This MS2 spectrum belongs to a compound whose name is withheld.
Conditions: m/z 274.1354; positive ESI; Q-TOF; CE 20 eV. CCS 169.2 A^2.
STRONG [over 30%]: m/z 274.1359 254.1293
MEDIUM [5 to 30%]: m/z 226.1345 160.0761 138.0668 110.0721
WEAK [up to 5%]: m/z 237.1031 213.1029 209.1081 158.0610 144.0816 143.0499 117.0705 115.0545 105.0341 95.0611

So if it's [M+H]+, the molecule itself is 274.1354 - 1.0073 = 273.1281 Da.
At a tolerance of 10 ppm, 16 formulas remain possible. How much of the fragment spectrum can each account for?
C7H18ClF2N7 +0.4 ppm, 60%
C15H16FN3O +1.4 ppm, 87%
C7H20FN5O3S +3.8 ppm, 46%
C18H15N3 +5.6 ppm, 24%
C15H19N3S -6.8 ppm, 24%
C15H16FN3O accounts for the largest share of fragment intensity and is selected (+1.4 ppm, RDBE 9).
Given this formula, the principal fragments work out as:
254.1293 C15H16N3O+, loss of hydrogen fluoride (FH)
237.1031 C15H13N2O+, loss of FH4N
160.0761 C10H10NO+, loss of C5H7FN2
138.0668 C6H8N3O+, loss of C9H9F
Q: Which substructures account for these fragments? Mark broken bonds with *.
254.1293 *C1(c2ccccc2)CC1C(=O)Nc1c(C)n[nH]c1C
160.0761 *NC(=O)C1CC1(*)c1ccccc1
138.0668 *C(=O)Nc1c(C)n[nH]c1C
Candidate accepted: Cc1n[nH]c(C)c1NC(=O)C1CC1(F)c1ccccc1, C15H16FN3O.
Note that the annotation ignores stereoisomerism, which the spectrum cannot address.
